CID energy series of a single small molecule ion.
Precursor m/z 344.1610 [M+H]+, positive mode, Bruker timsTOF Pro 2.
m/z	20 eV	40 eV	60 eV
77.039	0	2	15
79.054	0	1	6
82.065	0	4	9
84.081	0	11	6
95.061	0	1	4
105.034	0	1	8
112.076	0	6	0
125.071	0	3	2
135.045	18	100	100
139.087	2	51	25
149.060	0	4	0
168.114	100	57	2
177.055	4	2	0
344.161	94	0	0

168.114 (C8H14N3O+) rules the low-energy spectrum, and 135.045 (C8H7O2+) rules the high-energy one.
FRAGMENTS	168.114 C8H14N3O+; 139.087 C7H11N2O+; 135.045 C8H7O2+; 84.081 C5H10N+; 77.039 C6H5+
FORMULA	C18H21N3O4
SMILES	o1nc(C)nc1C1CCCN(C(=O)CCc2ccc3c(c2)OCO3)C1
